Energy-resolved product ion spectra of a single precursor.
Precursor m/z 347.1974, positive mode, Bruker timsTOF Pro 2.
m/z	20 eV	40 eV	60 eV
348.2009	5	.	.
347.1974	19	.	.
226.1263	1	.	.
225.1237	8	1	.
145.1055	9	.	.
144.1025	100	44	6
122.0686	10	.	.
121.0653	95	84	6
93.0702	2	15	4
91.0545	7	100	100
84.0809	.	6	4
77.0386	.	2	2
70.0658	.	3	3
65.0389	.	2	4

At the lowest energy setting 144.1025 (C7H14NO2+) is the base peak; at the highest, 91.0545 (C7H7+) is.
Fragmented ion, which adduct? [M+H]+. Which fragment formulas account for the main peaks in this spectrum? 144.1025 C7H14NO2+; 121.0653 C8H9O+; 93.0702 C7H9+; 91.0545 C7H7+. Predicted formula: C19H26N2O4. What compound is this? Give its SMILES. O(C)c1ccccc1COCC(O)CN1CCCC1c1cc(C)no1.
